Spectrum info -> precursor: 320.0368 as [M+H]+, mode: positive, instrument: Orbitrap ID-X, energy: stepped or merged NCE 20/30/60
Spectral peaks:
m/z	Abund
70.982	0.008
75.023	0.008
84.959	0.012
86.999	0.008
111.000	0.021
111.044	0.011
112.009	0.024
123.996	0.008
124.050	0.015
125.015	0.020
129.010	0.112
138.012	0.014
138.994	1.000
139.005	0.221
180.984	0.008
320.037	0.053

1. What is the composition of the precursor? C13H11ClN5OS+
2. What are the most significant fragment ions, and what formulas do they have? 138.994 C7H4ClO+
3. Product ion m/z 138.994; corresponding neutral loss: C6H7N5S
4. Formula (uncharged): C13H10ClN5OS
5. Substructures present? ketone; thioether; benzene ring; pyrimidine; aryl chloride
6. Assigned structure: Cn1nnc2c(SCC(=O)c3ccc(Cl)cc3)ncnc21
